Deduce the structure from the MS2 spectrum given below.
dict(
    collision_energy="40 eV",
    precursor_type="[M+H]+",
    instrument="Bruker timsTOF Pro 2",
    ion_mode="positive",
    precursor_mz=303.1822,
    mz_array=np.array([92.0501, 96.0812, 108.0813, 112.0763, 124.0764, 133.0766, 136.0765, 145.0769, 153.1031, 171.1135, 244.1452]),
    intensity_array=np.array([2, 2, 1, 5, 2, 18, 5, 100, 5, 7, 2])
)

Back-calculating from [M+H]+, 303.1822 - 1.0073 yields a neutral mass of 302.1749 Da.
Tolerance 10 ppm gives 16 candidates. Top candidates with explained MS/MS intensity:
C9H22N10S -0.1 ppm, 33%
C16H22N4O2 +2.1 ppm, 100%
C9H19FN10O +7.2 ppm, 33%
Selected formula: C16H22N4O2 (error +2.1 ppm, RDBE 8).
Going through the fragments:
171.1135 C8H15N2O2+, loss of C8H8N2
153.1031 C8H13N2O+, loss of C8H10N2O
145.0769 C9H9N2+, loss of C7H14N2O2
136.0765 C8H10NO+, loss of C8H13N3O
133.0766 C8H9N2+, loss of C8H14N2O2
112.0763 C6H10NO+, loss of C10H13N3O
Answer: C16H22N4O2, Cc1ccc2ncc(CN3CCCC(O)(CC(N)=O)C3)n2c1
